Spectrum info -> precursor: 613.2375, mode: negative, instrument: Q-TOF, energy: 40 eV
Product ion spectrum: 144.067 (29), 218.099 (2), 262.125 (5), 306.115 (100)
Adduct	[2M-H]-
Neutral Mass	307.1220
Formula	C16H18FNO4
Precursor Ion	C32H35F2N2O8-
Rdbe	8
Smiles	CC1CN(C(=O)C2CCc3cc(F)ccc32)CC(C(=O)O)O1
Name	rac-(2R,6R)-4-(5-fluoro-2,3-dihydro-1H-indene-1-carbonyl)-6-methylmorpholine-2-carboxylic acid
